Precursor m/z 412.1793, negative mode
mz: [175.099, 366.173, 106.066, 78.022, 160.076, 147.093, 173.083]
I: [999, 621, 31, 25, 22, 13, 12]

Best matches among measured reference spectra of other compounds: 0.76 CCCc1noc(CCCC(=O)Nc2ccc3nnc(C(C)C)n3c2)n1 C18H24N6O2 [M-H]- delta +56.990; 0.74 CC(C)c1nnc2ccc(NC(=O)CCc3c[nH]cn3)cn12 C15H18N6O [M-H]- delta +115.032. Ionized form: [M+HCOO]-. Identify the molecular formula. C20H22FN5O. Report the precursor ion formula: C21H23FN5O3-. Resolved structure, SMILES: CC(C)c1nnc2ccc(NC(=O)NC3CC(c4cccc(F)c4)C3)cn12. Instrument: Orbitrap ID-X, MSn scans merged into one pseudo-MS2. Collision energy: NCE 15/20/40/60 merged.
